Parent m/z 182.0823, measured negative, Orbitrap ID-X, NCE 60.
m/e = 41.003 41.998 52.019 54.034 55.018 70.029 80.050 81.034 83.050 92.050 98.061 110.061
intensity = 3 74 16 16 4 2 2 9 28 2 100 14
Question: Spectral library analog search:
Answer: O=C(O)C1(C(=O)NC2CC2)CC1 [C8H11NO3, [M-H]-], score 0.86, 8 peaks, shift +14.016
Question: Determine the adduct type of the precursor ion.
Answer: [M-H]-
Question: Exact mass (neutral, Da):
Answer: 183.0895
Question: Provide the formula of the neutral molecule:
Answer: C9H13NO3
Question: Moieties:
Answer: carboxylic acid, amide
Question: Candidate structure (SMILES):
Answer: O=C(O)C1(C(=O)NC2CC2)CCC1
Question: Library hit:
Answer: 1-(cyclopropylcarbamoyl)cyclobutane-1-carboxylic acid
